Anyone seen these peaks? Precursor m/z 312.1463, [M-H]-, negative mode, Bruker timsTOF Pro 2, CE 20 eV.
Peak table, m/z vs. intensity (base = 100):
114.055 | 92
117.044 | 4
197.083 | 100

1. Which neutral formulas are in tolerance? C16H19N5O2 (-1.0 ppm), C13H20FN5O3 (-4.6 ppm), C9H24FN7S2 (+5.5 ppm), C14H24N3O3P (-6.2 ppm), C10H21F2N5O4 (-8.3 ppm); 24 CHNOPSFCl formulas within 10 ppm
2. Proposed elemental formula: C16H19N5O2
3. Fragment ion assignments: 197.083 C11H9N4-; 114.055 C5H8NO2-
4. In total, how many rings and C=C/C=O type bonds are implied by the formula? 10
5. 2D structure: CCC(CO)NC(=O)Nc1cc(C)n(-c2cccc(C#N)c2)n1
